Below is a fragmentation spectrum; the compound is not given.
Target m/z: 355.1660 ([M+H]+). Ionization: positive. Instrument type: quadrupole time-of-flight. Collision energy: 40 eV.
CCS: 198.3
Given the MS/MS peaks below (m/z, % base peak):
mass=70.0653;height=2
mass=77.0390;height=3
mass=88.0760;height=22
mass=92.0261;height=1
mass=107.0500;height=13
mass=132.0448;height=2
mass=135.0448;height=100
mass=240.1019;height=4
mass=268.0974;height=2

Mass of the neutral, [M+H]+ basis: 355.1660 - 1.0073 = 354.1587 Da
For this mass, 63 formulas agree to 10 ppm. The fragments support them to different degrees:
C20H22N2O4 +2.2 ppm, 100%
C15H23ClN6O2 +4.6 ppm, 100%
C18H19FN6O -4.8 ppm, 99%
C14H23N6O3P +5.1 ppm, 100%
Equal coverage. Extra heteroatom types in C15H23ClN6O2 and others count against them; C20H22N2O4 stands (+2.2 ppm, RDBE 11).
Assigned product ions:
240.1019 C15H14NO2+, loss of C5H9NO2
135.0448 C8H7O2+, loss of C12H16N2O2; methylenedioxybenzyl or methoxybenzoyl
107.0500 C7H7O+, loss of C13H16N2O3
88.0760 C4H10NO+, loss of C16H13NO3
77.0390 C6H5+, loss of C14H18N2O4; phenyl
Our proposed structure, COc1cccc(C(=O)Nc2ccc(CC(=O)N3CCOCC3)cc2)c1, matches the formula C20H22N2O4.
